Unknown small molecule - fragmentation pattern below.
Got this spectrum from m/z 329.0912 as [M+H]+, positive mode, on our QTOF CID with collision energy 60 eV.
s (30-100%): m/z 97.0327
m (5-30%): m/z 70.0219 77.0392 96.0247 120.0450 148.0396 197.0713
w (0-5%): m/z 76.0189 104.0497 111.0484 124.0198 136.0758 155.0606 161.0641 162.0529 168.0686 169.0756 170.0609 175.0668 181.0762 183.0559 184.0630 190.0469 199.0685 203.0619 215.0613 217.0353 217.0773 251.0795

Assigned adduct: [M+H]+. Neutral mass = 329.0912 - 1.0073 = 328.0839 Da.
Taking C15H12F4N2O2 from the 83 candidates at 10 ppm (+1.3 ppm error, RDBE 9).
Breaking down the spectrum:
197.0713 C12H9N2O+, loss of C3H4F4O
148.0396 C8H6NO2+, loss of C7H7F4N
97.0327 C5H4FN+, loss of C10H9F3NO2
96.0247 C5H3FN+, loss of C10H10F3NO2
Record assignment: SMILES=COc1ccccc1N(CC(F)(F)F)C(=O)c1ccncc1F; formula=C15H12F4N2O2
